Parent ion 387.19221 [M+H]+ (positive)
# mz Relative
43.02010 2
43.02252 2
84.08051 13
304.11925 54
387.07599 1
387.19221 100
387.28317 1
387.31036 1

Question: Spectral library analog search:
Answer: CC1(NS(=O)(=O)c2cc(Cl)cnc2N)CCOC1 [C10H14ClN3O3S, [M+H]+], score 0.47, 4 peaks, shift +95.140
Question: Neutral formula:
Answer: C22H22N6O
Question: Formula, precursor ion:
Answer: C22H23N6O+
Question: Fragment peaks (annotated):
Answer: 304.11925 C17H14N5O+, 84.08051 C5H10N+
Question: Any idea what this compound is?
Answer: Btk inhibitor 1
Question: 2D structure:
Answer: Nc1ncnc2c1c(-c1ccc(Oc3ccccc3)cc1)nn2C1CCCNC1
Question: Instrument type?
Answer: Orbitrap ID-X
Question: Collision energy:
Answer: 20% (normalized)
